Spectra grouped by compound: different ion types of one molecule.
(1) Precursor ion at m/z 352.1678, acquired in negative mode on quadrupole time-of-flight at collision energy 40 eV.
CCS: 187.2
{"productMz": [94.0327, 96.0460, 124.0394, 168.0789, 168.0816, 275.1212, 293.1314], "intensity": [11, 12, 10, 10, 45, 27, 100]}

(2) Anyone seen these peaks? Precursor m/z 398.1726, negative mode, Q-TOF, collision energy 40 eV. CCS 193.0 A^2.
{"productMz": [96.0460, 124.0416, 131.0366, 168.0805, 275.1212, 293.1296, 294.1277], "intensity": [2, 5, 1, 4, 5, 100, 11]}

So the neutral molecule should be 353.1751 from 352.1678 as [M-H]-, 353.1744 from 398.1726 as [M+HCOO]-.
Formula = C20H23N3O3
Fragments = from the [M-H]- precursor, 293.1314 C18H17N2O2-, 275.1212 C18H15N2O-, 168.0816 C12H10N-, 124.0394 C6H6NO2-, 96.0460 C5H6NO-
Smiles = c1cc(-c2cncc(C(=O)N3CCCC(O)(CC(N)=O)C3)c2)ccc1C
